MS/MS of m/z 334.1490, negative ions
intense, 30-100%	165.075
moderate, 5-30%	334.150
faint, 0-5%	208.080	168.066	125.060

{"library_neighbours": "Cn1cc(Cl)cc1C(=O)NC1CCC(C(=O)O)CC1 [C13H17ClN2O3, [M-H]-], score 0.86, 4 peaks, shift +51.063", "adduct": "[M-H]-", "candidate_formulas": "C13H20F3N5O2 (-1.9 ppm), C18H25NO3S (+2.3 ppm), C16H22FN5S (-5.1 ppm); 36 CHNOPSFCl formulas within 10 ppm", "formula": "C18H25NO3S", "smiles": "O=C(NC1CCC(C(=O)O)CC1)c1csc(C2CCCCC2)c1", "instrument": "Bruker timsTOF Pro 2", "collision_energy": "40 eV", "ccs": "188.6"}
